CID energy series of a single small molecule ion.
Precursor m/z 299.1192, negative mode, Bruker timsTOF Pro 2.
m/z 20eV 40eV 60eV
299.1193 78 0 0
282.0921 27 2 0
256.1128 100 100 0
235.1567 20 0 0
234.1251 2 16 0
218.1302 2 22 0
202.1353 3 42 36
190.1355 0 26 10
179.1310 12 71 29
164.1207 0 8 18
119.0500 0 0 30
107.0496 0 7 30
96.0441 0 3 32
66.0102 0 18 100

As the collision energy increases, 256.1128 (C11H18N3O2S-) gives way to 66.0102 (C2N3-) as the dominant ion.
Adduct:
[M-H]-
Assigned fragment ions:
282.0921 C12H16N3O3S-; 256.1128 C11H18N3O2S-; 164.1207 C9H14N3-; 66.0102 C2N3-
What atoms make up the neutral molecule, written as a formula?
C12H20N4O3S
Tentative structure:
S(=O)(=O)(c1nc(CCC2CCCC2)n[nH]1)C(C)C(N)=O
